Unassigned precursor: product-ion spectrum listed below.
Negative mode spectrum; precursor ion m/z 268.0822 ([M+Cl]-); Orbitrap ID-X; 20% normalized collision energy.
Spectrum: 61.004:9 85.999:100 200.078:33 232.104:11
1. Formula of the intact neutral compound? C7H15N5O4
2. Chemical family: Amino acids, peptides, and analogues
3. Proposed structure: [N+](=O)([O-])NC(N)=NCCCC(N)C(=O)OC
4. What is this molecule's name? methyl (2S)-2-amino-5-[(N-nitrocarbamimidoyl)amino]pentanoate
